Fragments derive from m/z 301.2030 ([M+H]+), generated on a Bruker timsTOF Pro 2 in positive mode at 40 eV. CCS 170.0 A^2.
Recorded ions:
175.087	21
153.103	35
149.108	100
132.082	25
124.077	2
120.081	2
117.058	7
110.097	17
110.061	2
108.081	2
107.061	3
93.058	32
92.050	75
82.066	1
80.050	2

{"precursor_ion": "C17H25N4O+", "formula": "C17H24N4O", "smiles": "O=C(NC1CC12CCNCC2)N(Cc1ccccn1)C1CC1"}
